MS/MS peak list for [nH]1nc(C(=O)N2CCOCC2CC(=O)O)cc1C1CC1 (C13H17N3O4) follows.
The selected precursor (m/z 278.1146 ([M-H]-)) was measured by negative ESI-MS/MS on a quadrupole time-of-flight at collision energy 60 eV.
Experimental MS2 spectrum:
+++ (>30%): 107.061 [C6H7N2-]; 132.056 [C7H6N3-]
++ (5-30%): 65.015 [C3HN2-]
+ (<5%): 101.027; 146.070
CCS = 168.6
